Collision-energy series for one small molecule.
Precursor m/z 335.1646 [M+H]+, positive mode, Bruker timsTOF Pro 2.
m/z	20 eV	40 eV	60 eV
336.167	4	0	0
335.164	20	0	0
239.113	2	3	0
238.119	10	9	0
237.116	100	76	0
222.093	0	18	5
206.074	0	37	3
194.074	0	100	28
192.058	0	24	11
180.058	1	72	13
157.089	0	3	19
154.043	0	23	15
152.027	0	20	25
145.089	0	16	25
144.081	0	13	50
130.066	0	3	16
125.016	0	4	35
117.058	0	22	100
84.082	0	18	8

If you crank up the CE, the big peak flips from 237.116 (C13H18ClN2+) to 117.058 (C8H7N+).
FORMULA	C17H23ClN4O
SMILES	CCc1nnc(CN2CCCN(c3cccc(Cl)c3C)CC2)o1
